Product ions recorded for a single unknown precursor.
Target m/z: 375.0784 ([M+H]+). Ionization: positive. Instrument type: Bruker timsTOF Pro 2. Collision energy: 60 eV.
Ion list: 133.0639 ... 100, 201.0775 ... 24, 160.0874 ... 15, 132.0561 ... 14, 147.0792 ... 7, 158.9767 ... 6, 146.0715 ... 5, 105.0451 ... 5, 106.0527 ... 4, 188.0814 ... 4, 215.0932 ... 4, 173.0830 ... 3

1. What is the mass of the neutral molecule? 374.0701
2. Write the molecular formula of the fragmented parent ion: C18H17Cl2N4O+
3. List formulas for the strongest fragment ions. 215.0932 C11H11N4O+; 201.0775 C10H9N4O+; 173.0830 C9H9N4+; 158.9767 C7H5Cl2+; 132.0561 C7H6N3+
4. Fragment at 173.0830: C9H9N4+
5. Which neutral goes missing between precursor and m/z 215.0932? C7H6Cl2
6. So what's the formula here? C18H16Cl2N4O
7. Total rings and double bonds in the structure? 12
8. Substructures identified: amide, benzene ring, pyridine, imidazole, aryl chloride
9. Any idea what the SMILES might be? Clc1cc(CN(C(=O)c2cnc3c(c2)ncn3C)C2CC2)ccc1Cl
